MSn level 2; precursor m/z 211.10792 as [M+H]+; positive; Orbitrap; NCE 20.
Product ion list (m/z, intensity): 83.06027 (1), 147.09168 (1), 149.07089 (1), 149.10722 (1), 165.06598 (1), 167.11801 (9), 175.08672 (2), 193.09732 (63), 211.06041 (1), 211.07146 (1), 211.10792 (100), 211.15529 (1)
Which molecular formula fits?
C10H14N2O3
Which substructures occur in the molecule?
carboxylic acid, imidazole
SMILES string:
Cn1ccnc1C1OCCCC1C(=O)O
